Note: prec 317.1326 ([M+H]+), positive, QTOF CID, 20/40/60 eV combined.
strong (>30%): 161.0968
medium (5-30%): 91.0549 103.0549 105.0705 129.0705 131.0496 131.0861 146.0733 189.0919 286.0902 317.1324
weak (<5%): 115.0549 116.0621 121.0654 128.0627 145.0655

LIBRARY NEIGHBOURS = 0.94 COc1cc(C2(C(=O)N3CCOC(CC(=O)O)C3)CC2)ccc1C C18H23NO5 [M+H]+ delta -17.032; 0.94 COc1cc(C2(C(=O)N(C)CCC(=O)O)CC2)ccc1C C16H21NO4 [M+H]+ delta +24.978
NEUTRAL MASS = 316.1245
CANDIDATE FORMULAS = C13H23ClF2O4 (+0.1 ppm), C9H22ClFN6OS (+1.5 ppm), C17H20N2O2S (+2.5 ppm), C19H21ClO2 (+7.3 ppm); 53 CHNOPSFCl formulas within 10 ppm
FORMULA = C17H20N2O2S
FRAGMENTS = 189.0919 C12H13O2+, 161.0968 C11H13O+, 146.0733 C10H10O+, 131.0496 C9H7O+, 129.0705 C10H9+, 105.0705 C8H9+, 103.0549 C8H7+, 91.0549 C7H7+
SMILES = COc1cc(C2(C(=O)N(C)Cc3cscn3)CC2)ccc1C
